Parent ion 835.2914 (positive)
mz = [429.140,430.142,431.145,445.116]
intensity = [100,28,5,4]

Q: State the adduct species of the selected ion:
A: [2M+Na]+
Q: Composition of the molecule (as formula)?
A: C21H21F3N2O3
Q: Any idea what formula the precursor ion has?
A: C42H42F6N4NaO6+
Q: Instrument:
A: Bruker timsTOF Pro 2
Q: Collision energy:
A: 20 eV
Q: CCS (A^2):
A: 264.6
